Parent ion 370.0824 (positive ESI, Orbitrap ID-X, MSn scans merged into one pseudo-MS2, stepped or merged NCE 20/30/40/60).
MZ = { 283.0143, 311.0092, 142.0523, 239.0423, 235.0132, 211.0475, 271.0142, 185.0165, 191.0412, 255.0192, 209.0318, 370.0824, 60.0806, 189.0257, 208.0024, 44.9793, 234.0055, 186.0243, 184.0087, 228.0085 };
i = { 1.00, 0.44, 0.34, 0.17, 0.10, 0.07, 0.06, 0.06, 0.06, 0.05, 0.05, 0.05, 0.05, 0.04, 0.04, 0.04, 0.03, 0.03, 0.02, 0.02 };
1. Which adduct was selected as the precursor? [M+H]+
2. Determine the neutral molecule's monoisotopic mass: 369.0759
3. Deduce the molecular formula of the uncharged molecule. C16H14F3N3O2S
4. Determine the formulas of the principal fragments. 311.0092 C13H6F3N2O2S+, 283.0143 C12H6F3N2OS+, 271.0142 C11H6F3N2OS+, 239.0423 C11H6F3N2O+, 235.0132 C11H5F2N2S+, 211.0475 C10H6F3N2+, 185.0165 C10H5N2S+, 142.0523 C9H6N2+
5. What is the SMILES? CCCNC(=O)CSc1nc(-c2ccco2)cc(C(F)(F)F)c1C#N
